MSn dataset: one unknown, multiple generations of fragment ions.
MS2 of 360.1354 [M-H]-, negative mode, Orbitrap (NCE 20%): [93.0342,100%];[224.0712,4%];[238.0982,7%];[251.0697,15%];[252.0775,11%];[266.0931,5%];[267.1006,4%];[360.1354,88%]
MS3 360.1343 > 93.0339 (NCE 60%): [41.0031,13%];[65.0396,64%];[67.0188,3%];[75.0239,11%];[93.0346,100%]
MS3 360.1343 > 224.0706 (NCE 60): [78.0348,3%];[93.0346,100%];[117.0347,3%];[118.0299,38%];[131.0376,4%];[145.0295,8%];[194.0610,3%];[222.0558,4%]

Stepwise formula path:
C21H18N3O3- -(C15H13N3O2)-> C6H5O-
C21H18N3O3- -(C7H8N2O)-> C14H10NO2-
FORMULA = C21H19N3O3
SMILES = COc1ccc(C=NNC(=O)c2cccnc2)cc1COc1ccccc1
